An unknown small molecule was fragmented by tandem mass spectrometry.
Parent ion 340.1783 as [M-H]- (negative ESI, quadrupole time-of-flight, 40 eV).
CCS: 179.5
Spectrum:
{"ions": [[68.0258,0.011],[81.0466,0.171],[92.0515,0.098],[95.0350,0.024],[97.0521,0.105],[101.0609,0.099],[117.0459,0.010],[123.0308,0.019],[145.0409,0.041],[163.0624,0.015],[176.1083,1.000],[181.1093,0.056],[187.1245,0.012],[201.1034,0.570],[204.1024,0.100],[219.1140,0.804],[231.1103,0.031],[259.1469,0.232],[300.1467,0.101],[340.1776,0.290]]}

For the [M-H]- case the neutral comes to 340.1783 + 1.0073 = 341.1856 Da.
Formula: C18H23N5O2, +1.2 ppm, RDBE 10 (one of 32 candidates at 10 ppm).
Candidate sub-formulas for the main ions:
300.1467 C15H18N5O2-, loss of C3H4
219.1140 C12H15N2O2-, loss of C6H7N3
204.1024 C12H14NO2-, loss of C6H8N4
201.1034 C12H13N2O-, loss of C6H9N3O
176.1083 C11H14NO-, loss of C7H8N4O
97.0521 C3H5N4-, loss of C15H17NO2
92.0515 C6H6N-, loss of C12H16N4O2
Which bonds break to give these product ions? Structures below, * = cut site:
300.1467 *n1cnnc1CNC(=O)c1ccccc1NC(=O)C(C)(C)C
219.1140 *NC(=O)c1ccccc1NC(=O)C(C)(C)C
204.1024 *C(=O)c1ccccc1NC(=O)C(C)(C)C
176.1083 *c1ccccc1NC(=O)C(C)(C)C
Result: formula C18H23N5O2, SMILES CC(C)(C)C(=O)Nc1ccccc1C(=O)NCc1nncn1C1CC1
